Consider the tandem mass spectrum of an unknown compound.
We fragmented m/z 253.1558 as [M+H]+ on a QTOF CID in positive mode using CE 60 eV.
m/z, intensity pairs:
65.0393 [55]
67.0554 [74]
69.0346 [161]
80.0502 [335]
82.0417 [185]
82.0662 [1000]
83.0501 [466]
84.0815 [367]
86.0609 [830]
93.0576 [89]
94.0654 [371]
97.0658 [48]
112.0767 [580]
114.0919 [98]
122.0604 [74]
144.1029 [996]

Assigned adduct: [M+H]+. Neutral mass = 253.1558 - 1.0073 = 252.1485 Da.
Note: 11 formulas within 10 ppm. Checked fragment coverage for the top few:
C13H20N2O3 +4.5 ppm, 100%
C7H21N6O2P +8.6 ppm, 85%
C8H18F2N6O -9.9 ppm, 68%
The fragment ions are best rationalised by C13H20N2O3 (delta +4.5 ppm, RDBE 5).
Interpretation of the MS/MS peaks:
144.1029 C7H14NO2+, loss of C6H7NO
112.0767 C6H10NO+, loss of C7H11NO2
86.0609 C4H8NO+, loss of C9H13NO2
83.0501 C5H7O+, loss of C8H14N2O2
82.0662 C5H8N+, loss of C8H13NO3
What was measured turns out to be COC1CC(CO)N(Cc2ncc(C3CC3)o2)C1, i.e. C13H20N2O3.
